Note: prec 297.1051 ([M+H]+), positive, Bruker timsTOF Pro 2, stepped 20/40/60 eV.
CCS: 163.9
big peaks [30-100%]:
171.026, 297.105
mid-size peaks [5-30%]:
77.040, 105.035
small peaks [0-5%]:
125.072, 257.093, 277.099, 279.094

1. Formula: C14H14F2N2O3
2. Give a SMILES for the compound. N#CCC1(O)CCN(Cc2cccc3c2OC(F)(F)O3)C1
